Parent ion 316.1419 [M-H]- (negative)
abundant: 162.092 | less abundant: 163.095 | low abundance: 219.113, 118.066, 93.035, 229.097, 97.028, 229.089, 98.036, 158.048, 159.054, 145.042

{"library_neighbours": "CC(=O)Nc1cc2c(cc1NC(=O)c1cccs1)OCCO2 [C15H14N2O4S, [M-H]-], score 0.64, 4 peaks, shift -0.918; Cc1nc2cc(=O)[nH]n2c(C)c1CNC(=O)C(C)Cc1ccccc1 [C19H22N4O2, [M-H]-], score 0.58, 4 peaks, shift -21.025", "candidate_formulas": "C15H19N5O3 (+1.2 ppm), C15H27NO2S2 (+2.7 ppm), C10H20ClN9O (+3.9 ppm); 31 CHNOPSFCl formulas within 10 ppm", "formula": "C15H19N5O3", "fragments": "219.113 C12H15N2O2-; 162.092 C10H12NO-; 118.066 C8H8N-", "groups": "amide; aniline nitrogen; benzene ring; morpholine", "smiles": "CN(Cc1n[nH]c(=O)[nH]1)C(=O)c1ccc(N2CCOCC2)cc1", "instrument": "Bruker timsTOF Pro 2", "collision_energy": "60 eV", "ccs": "186.9"}
